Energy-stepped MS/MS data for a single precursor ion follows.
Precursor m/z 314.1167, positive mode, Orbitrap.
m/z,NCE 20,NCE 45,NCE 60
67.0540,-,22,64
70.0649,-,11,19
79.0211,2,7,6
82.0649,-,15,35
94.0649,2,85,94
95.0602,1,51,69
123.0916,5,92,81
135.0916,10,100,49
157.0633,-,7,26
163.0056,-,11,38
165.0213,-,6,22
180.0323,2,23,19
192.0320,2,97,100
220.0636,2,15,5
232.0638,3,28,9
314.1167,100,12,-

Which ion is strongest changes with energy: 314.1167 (C16H17ClN5+) at the low end, 192.0320 (C9H7ClN3+) at the high end.
adduct: [M+H]+
fragments: 232.0638 C12H11ClN3+, 220.0636 C11H11ClN3+, 192.0320 C9H7ClN3+, 180.0323 C8H7ClN3+, 165.0213 C8H6ClN2+, 163.0056 C8H4ClN2+, 157.0633 C9H7N3+, 135.0916 C8H11N2+
formula: C16H16ClN5
smiles: c1c(Cl)ccc2ncnc(N3CC(Cn4ccnc4C)C3)c12
name: 6-chloro-4-{3-[(2-methyl-1H-imidazol-1-yl)methyl]azetidin-1-yl}quinazoline
